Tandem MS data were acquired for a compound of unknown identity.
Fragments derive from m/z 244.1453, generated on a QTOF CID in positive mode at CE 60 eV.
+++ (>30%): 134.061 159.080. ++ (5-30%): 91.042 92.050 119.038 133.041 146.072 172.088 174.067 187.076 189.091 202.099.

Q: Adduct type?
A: [M+H]+
Q: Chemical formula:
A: C14H17N3O
Q: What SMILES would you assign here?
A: COc1ccc(-c2nnc3n2CCCCC3)cc1
Q: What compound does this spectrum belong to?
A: 3-(4-methoxyphenyl)-5H,6H,7H,8H,9H-[1,2,4]triazolo[4,3-a]azepine
